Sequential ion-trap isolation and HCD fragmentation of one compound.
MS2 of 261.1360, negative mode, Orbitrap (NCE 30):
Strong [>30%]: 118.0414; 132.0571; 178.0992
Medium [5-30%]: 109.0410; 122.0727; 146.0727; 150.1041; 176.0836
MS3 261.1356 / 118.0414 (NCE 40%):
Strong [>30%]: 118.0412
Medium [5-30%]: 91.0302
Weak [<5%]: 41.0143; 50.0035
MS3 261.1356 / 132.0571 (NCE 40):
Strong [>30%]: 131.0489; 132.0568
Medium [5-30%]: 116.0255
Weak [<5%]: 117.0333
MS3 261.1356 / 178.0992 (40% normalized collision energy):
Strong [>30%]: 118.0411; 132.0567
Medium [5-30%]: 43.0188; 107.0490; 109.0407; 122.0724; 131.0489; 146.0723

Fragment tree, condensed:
C13H17N4O2-, minus C7H13NO2 gives C6H4N3-
C13H17N4O2-, minus C6H11NO2 gives C7H6N3-
C13H17N4O2-, minus C4H5NO gives C9H12N3O-
{"adduct": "[M-H]-", "formula": "C13H18N4O2", "smiles": "O=C(Nc1cccnc1N1CCOCC1)NC1CC1"}
